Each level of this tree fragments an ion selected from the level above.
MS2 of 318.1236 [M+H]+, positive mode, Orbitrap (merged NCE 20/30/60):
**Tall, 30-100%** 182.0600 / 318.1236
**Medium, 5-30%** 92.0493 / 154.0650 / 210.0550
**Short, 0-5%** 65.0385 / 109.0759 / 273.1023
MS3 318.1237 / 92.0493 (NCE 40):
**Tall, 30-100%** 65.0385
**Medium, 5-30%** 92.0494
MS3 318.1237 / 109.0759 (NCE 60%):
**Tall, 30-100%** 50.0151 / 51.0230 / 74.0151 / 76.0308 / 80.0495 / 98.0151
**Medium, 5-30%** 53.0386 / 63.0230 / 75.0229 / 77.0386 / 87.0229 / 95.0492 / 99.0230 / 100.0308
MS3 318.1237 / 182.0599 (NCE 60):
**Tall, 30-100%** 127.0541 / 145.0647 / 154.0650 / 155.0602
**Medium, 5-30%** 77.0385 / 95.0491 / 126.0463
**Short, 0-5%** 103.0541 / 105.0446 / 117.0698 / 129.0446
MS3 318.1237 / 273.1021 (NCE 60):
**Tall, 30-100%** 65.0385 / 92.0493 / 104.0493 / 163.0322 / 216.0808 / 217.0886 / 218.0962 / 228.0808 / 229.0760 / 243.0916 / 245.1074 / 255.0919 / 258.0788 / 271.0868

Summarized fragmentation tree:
C19H16N3O2+, minus C13H10N2O2 gives C6H6N+
C19H16N3O2+, minus C13H7NO2 gives C6H9N2+
C19H16N3O2+, minus C7H8N2O gives C12H8NO+
C19H16N3O2+, minus CH3NO gives C18H13N2O+
{"formula": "C19H15N3O2", "smiles": "O=C(CN1C(=O)c2cccc3cccc1c23)NCc1cccnc1", "name": "2-(2-oxobenzo[cd]indol-1(2H)-yl)-N-(3-pyridinylmethyl)acetamide"}
